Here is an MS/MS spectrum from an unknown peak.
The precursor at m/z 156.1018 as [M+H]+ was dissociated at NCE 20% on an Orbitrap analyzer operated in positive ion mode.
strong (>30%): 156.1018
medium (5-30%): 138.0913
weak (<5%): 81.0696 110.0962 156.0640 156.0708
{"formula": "C8H13NO2", "rdbe": "3", "groups": "carboxylic acid, secondary amine, piperidine", "smiles": "O=C(O)C1C2CCC1CNC2", "name": "3-AZABICYCLO[3.2.1]OCTANE-8-CARBOXYLIC ACID"}
